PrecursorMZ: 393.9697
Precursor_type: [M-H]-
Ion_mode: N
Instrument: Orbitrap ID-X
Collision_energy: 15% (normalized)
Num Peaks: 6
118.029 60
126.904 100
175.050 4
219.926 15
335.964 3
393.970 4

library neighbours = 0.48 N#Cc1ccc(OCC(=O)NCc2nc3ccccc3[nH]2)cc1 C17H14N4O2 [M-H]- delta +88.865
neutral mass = 394.9767
formula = C14H10IN3O3
fragments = 219.926 C5H3INO-, 175.050 C9H7N2O2-, 126.904 I-, 118.029 C7H4NO-
smiles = N#Cc1ccccc1OCC(=O)NN=Cc1ccc(I)o1
name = 2-(2-cyanophenoxy)-N'-[(5-iodo-2-furyl)methylene]acetohydrazide
